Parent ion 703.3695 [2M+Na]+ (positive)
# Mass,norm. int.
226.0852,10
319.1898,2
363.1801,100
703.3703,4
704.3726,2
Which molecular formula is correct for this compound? C19H24N4O2. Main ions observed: 363.1801 C19H24N4NaO2+. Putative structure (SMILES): c1(CN2CCC(C(=O)O)(c3ccccc3)C2)nnc2n1CCCCC2. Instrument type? Bruker timsTOF Pro 2. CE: 20/40/60 eV combined. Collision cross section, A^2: 272.5.
